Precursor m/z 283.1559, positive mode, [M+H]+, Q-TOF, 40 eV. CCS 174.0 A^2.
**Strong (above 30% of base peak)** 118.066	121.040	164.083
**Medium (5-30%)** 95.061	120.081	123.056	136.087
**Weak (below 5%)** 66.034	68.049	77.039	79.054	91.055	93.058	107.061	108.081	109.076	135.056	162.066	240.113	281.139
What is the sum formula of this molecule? C16H18N4O
Resolved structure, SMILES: CN1CCc2[nH]nc(C(=O)N3Cc4ccccc4C3)c2C1
What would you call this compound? 2-{5-methyl-1H,4H,5H,6H,7H-pyrazolo[4,3-c]pyridine-3-carbonyl}-2,3-dihydro-1H-isoindole
